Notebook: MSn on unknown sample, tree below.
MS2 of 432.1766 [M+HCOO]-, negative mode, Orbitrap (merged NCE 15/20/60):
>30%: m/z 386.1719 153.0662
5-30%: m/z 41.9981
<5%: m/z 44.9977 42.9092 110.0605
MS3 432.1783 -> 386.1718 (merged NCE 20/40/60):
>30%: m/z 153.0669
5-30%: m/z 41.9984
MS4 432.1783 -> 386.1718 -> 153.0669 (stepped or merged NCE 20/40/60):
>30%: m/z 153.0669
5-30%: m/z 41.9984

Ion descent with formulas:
C21H26N3O7- -(CH2O2)-> C20H24N3O5- -(C13H15NO3)-> C7H9N2O2-
formula: C20H25N3O5
smiles: O=C(CCN1C(=O)NC2(CCCC2)C1=O)NCCc1ccc2c(c1)OCCO2
